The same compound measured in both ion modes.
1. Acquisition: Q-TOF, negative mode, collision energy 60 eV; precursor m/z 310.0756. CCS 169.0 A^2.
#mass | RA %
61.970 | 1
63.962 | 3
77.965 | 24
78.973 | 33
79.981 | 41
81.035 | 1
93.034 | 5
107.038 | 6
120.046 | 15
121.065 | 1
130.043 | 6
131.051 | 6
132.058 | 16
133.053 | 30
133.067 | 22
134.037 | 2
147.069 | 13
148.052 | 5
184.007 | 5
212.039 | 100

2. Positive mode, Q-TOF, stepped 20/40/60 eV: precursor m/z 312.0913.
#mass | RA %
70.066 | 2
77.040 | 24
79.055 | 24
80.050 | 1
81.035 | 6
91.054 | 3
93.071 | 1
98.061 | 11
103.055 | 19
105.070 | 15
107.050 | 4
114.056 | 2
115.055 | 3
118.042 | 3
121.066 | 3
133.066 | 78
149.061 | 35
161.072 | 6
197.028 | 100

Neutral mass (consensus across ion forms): 311.0829 from 310.0756 as [M-H]-, 311.0840 from 312.0913 as [M+H]+
1. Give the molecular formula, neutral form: C14H17NO5S
2. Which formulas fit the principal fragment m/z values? from the [M-H]- precursor, 212.039 C9H10NO3S-; 133.067 C9H9O-; 79.981 H2NO2S-; 78.973 HNO2S-; 77.965 NO2S-
3. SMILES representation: CC1Cc2cc(S(=O)(=O)NC3CC(C(=O)O)C3)ccc2O1
